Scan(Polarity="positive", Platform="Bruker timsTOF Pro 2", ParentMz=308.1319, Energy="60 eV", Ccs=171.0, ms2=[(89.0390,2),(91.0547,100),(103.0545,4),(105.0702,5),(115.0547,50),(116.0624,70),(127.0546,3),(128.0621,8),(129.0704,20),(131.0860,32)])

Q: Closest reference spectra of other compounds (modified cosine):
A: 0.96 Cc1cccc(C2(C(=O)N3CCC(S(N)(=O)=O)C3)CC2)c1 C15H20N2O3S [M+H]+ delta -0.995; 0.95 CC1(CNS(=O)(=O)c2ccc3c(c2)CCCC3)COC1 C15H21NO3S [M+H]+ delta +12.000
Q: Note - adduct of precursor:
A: [M+H]+
Q: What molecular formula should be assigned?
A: C16H21NO3S
Q: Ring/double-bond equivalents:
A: 7
Q: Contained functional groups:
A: amide; sulfone; benzene ring
Q: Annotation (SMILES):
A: N(C(=O)C1(c2cccc(C)c2)CC1)C1CCS(=O)(=O)C1C
